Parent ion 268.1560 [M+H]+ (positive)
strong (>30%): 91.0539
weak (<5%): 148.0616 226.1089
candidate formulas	C15H17N5 (+1.2 ppm), C12H26FNS2 (-1.3 ppm), C11H22FNO5 (+2.0 ppm), C12H18FN5O (-3.1 ppm); 5 CHNOPSFCl formulas within 5 ppm
formula	C15H17N5
neutral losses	C3H6 (propene) to 226.1089
smiles	CC(C)n1cnc2c(NCc3ccccc3)ncnc21
instrument	Orbitrap ID-X
collision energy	NCE 45
